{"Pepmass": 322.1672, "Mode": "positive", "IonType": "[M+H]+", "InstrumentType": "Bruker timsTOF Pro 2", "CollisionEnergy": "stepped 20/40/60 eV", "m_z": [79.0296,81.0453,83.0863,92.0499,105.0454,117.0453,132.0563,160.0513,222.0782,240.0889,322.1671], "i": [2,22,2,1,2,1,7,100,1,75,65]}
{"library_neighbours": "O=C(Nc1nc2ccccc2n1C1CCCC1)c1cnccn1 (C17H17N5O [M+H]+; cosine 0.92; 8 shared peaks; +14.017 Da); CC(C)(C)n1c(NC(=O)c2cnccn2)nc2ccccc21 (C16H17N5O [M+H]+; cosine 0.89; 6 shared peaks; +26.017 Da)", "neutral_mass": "321.1590", "candidate_formulas": "C18H19N5O (+3.0 ppm), C10H23F4N5S (-3.4 ppm), C16H29Cl2NO (-8.4 ppm); 25 CHNOPSFCl formulas within 10 ppm", "formula": "C18H19N5O", "fragments": "240.0889 C12H10N5O+; 160.0513 C8H6N3O+; 132.0563 C7H6N3+; 81.0453 C4H5N2+", "rdbe": "12", "smiles": "O=C(Nc1nc2ccccc2n1C1CCCCC1)c1ccncn1"}
